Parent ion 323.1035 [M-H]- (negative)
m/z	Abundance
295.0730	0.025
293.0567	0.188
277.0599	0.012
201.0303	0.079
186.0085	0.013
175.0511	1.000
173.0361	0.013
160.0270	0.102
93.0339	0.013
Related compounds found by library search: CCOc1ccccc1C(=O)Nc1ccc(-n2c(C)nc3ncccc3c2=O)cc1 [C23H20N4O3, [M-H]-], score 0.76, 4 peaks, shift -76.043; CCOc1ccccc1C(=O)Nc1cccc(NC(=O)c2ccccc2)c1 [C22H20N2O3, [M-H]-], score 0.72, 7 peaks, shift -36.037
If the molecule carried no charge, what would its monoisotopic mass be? 324.1110
Which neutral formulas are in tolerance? C18H16N2O4 (-0.7 ppm), C9H18FN6O4P (-1.1 ppm), C12H22Cl2N4O2 (-3.7 ppm), C10H21Cl2F3N4 (+3.8 ppm), C16H13FN6O (-8.4 ppm); 64 CHNOPSFCl formulas within 10 ppm
Molecular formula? C18H16N2O4
Molecular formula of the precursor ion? C18H15N2O4-
For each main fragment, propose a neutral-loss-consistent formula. 293.0567 C16H9N2O4-; 201.0303 C10H5N2O3-; 175.0511 C9H7N2O2-; 160.0270 C8H4N2O2-
Sum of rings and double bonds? 12
Give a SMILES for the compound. CCOc1ccccc1C(=O)Nc1ccc2c(c1)C(=O)N(C)C2=O
Instrument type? Bruker timsTOF Pro 2
CE: 40 eV
Collision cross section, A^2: 179.0
